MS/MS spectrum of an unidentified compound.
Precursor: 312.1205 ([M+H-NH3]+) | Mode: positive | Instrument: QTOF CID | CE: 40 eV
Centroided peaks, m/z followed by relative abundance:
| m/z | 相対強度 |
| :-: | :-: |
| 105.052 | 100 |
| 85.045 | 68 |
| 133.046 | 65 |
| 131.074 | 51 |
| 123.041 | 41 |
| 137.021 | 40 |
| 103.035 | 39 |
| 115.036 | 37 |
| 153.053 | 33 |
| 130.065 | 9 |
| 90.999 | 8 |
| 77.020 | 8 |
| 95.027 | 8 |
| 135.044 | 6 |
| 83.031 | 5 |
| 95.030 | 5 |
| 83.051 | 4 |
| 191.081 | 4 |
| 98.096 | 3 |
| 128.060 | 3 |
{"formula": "C16H19F3N2O2", "name": "N-[(1R,2R)-1-amino-2,3-dihydro-1H-inden-2-yl]-4-(trifluoromethyl)oxane-4-carboxamide", "smiles": "NC1c2ccccc2CC1NC(=O)C1(C(F)(F)F)CCOCC1"}
